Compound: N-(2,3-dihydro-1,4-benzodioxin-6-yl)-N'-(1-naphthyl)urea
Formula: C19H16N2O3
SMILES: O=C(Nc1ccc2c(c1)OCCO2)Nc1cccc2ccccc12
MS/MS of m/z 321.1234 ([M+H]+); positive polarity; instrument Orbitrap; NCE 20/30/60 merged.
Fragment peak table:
96.0441:2[C5H6NO+] 117.0696:7 143.0728:10[C10H9N+] 144.0806:100[C10H10N+] 145.0646:6 150.0548:4[C8H8NO2+] 152.0705:19[C8H10NO2+] 155.0601:10[C10H7N2+] 321.1232:51[C19H17N2O3+]
